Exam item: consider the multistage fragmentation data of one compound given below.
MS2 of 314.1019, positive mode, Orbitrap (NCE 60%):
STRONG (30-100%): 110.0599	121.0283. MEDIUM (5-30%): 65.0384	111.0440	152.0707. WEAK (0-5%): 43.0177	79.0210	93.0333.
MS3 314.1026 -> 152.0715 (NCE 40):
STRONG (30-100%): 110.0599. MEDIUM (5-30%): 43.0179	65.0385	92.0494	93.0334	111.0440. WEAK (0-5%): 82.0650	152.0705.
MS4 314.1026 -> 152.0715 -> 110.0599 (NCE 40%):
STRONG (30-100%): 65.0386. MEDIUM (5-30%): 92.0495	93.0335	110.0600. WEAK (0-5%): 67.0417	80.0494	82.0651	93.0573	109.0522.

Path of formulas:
C17H16NO5+ -(C9H6O3)-> C8H10NO2+ -(C2H2O)-> C6H8NO+
- What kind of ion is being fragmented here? [M+H]+
- What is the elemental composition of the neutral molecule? C17H15NO5
- Write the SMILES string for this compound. CC(=O)Nc1ccc(OC2(C)OC(=O)c3ccccc3O2)cc1
- Name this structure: Parcetasal
